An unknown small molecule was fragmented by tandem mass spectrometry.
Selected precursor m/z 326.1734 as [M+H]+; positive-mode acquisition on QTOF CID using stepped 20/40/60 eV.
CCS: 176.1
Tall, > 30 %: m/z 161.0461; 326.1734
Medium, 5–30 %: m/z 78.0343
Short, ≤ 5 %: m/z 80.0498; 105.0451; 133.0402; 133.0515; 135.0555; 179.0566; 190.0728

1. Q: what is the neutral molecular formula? C16H19N7O
2. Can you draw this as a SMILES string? Cn1nccc1C1CCN(C(=O)c2ccnc3c2nnn3C)CC1
